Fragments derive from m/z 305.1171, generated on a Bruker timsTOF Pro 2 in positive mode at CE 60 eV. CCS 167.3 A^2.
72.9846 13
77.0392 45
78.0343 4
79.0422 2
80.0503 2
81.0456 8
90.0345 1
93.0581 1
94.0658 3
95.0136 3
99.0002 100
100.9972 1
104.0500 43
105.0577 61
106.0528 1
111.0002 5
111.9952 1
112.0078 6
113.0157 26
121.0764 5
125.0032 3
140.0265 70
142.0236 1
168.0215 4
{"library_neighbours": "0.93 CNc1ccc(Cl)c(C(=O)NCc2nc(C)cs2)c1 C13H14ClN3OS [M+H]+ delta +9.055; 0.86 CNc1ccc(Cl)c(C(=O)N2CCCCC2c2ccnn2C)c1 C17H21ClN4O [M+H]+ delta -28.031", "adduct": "[M+H]+", "formula": "C15H17ClN4O", "fragments": "140.0265 C7H7ClN+; 113.0157 C6H6Cl+; 105.0577 C7H7N+; 104.0500 C7H6N+; 77.0392 C6H5+", "diagnostic_ions": "77.0392 = phenyl", "smiles": "c1cc(C2CCCN2C(=O)c2cc(NC)ccc2Cl)[nH]n1"}
